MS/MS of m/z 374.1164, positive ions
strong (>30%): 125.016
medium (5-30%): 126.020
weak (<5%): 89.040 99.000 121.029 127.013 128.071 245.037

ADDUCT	[M+H]+
FORMULA	C20H20ClNO4
FRAGMENTS	245.037 C14H10ClO2+; 125.016 C7H6Cl+
DIAGNOSTIC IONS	125.016 = chlorobenzyl
GROUPS	carboxylic acid, amide, benzene ring, piperidine, aryl chloride
SMILES	O=C(O)C1CCN(C(=O)c2ccccc2OCc2ccccc2Cl)CC1
NAME	1-{2-[(2-chlorophenyl)methoxy]benzoyl}piperidine-4-carboxylic acid
INSTRUMENT	Bruker timsTOF Pro 2
COLLISION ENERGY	40 eV
CCS	183.2
